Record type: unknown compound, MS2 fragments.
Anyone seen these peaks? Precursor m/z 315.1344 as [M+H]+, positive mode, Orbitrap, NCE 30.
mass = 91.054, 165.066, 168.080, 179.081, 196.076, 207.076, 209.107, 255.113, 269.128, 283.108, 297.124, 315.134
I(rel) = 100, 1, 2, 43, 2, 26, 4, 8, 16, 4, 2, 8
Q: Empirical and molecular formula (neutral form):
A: C17H18N2O4
Q: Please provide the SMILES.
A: COC(=O)C(=Cc1cnc(C)n1Cc1ccccc1)CC(=O)O
